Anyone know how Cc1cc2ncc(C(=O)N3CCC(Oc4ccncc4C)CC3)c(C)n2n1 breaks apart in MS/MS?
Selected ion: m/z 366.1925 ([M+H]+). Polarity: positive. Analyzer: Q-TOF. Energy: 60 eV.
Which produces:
# s, above 30% of base peak
174.0669,110.0604,108.0559,146.0717
# m, 5-30%
105.0450,133.0403,119.0609,78.0338
# w, below 5%
106.0288,117.0579,81.0449,92.0496,118.0657,91.0545,82.0652
Collision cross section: 204.4
